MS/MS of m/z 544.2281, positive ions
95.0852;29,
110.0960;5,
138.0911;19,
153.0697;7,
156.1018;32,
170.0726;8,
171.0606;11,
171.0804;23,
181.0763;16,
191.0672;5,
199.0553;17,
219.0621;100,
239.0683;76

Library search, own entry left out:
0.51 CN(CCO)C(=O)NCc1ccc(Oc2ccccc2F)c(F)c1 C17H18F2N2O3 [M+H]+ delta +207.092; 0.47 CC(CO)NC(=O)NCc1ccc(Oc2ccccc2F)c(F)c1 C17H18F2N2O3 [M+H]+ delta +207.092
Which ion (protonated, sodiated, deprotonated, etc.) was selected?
[M+H]+
Formulas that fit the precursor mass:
C28H31F6NO3 (0.0 ppm), C25H41ClF3NO2S2 (-2.0 ppm), C23H43ClNO7PS (+4.0 ppm); 190 CHNOPSFCl formulas within 5 ppm
Neutral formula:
C28H31F6NO3
Rings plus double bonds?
11
Annotation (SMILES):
FC(F)(F)C1CCC(Oc2ccc3ccc(C(C)N4C5CCC4CC(C(=O)O)C5)cc3c2C(F)(F)F)CC1
Name:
Autotaxin modulator 1
MS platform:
Orbitrap ID-X
CE:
NCE 60%
